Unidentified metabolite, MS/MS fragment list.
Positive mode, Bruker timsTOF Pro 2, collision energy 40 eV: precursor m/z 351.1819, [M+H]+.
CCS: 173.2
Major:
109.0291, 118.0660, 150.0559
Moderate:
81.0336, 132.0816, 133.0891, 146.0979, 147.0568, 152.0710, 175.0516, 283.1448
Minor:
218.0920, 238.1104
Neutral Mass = 350.1743
Precursor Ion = C20H23N4O2+
Fragments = 150.0559 C8H8NO2+; 146.0979 C10H12N+; 133.0891 C9H11N+; 118.0660 C8H8N+; 109.0291 C6H5O2+
Formula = C20H22N4O2
Rdbe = 12
Groups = amide; aniline nitrogen; benzene ring; furan; imidazole
Smiles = CC1Cc2ccccc2N1Cc1occc1C(=O)NCCn1ccnc1
